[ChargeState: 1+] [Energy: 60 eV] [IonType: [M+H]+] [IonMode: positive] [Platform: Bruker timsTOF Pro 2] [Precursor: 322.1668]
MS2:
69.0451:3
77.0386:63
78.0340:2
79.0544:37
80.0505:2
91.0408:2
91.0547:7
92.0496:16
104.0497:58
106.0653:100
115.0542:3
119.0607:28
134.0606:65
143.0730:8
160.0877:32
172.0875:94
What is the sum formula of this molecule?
C18H19N5O
SMILES:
Cc1ccc(CC(=O)NCCc2nc(-c3ccccc3)n[nH]2)cn1
Exam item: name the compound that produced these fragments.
2-(6-methylpyridin-3-yl)-N-[2-(3-phenyl-1H-1,2,4-triazol-5-yl)ethyl]acetamide
